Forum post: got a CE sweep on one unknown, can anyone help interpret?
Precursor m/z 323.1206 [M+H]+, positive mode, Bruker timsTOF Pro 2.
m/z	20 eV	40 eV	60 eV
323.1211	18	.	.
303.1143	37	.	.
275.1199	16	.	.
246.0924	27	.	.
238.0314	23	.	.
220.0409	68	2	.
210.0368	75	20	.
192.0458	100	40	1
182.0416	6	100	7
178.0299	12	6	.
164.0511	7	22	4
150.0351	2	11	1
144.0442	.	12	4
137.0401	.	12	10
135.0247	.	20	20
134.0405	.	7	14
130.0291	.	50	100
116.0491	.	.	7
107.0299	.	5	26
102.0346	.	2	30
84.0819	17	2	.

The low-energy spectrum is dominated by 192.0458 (C10H7FNO2+), the high-energy spectrum by 130.0291 (C8H4NO+).
Q: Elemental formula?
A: C16H16F2N2O3
Q: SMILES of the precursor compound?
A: O=C(CN1C(=O)c2ccccc2C(F)(F)C1=O)NCC1CCC1
